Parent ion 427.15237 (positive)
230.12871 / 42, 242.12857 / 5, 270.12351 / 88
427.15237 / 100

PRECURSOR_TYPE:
[M+H]+
Mass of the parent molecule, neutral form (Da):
426.1459
Formula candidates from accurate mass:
C22H23ClN4O3 (-1.8 ppm), C17H25F3N2O5S (+3.4 ppm), C14H24ClFN6O6 (+4.9 ppm); 112 CHNOPSFCl formulas within 5 ppm
Deduce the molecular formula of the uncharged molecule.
C22H23ClN4O3
Key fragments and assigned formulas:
270.12351 C15H16N3O2+, 242.12857 C14H16N3O+, 230.12871 C13H16N3O+
Give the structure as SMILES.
COc1ccc(NC(=O)Cn2c(Nc3cc(C)cc(C)c3)nc(C)cc2=O)cc1Cl
MS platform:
Orbitrap ID-X
Energy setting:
20% (normalized)
